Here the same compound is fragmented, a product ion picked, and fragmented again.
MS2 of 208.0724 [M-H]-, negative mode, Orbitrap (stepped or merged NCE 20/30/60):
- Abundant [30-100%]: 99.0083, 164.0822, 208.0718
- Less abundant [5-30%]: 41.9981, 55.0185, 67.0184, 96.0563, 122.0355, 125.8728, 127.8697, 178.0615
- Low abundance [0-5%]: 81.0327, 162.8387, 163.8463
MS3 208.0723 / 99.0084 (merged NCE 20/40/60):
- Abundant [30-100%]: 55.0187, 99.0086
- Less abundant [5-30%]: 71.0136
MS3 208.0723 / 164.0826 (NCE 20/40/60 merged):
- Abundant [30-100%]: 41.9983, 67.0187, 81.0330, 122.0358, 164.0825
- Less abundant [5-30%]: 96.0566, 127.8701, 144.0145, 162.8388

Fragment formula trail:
C9H10N3O3-, minus C5H7N3 gives C4H3O3-
C9H10N3O3-, minus CO2 gives C8H10N3O-
Formula: C9H11N3O3
Give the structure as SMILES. Cn1ccc(N2CC(C(=O)O)CC2=O)n1
